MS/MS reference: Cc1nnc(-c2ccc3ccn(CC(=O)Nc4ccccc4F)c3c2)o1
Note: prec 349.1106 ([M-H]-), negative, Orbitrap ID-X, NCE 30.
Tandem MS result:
110.0404 (3), 118.0291 (100), 197.0584 (6), 198.0662 (6), 210.0661 (6), 212.0818 (8), 238.0610 (11), 270.0662 (2), 271.0739 (4), 272.0817 (10), 329.1031 (49), 349.1094 (29)
